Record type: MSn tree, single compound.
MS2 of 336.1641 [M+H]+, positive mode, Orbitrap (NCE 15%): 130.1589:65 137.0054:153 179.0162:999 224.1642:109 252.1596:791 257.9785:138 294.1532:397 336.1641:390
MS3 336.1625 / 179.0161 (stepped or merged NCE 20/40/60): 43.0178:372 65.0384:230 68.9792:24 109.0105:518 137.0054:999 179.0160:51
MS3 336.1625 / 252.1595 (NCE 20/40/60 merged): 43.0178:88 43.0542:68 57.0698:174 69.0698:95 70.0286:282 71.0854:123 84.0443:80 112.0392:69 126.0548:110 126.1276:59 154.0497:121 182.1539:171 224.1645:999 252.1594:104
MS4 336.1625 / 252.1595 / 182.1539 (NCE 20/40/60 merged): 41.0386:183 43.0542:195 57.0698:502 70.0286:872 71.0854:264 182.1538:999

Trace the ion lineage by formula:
C18H26NO3S+, minus C9H19NO gives C9H7O2S+
C18H26NO3S+, minus C4H4S gives C14H22NO3+, minus C3H2O2 gives C11H20NO+
formula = C18H25NO3S
smiles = CCCCC(CC)CN1C(=O)C(O)=C(C(C)=O)C1c1cccs1
name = 4-acetyl-1-(2-ethylhexyl)-3-hydroxy-5-(2-thienyl)-1,5-dihydro-2H-pyrrol-2-one
